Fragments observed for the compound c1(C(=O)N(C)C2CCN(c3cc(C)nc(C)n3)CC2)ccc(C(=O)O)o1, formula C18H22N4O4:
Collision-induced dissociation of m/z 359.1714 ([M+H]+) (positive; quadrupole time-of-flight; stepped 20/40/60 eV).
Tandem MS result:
ABUNDANT [>30%]: [359.173	136.087	190.135]
LESS ABUNDANT [5-30%]: [139.003]
LOW ABUNDANCE [<5%]: [162.103	107.061]
CCS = 185.9
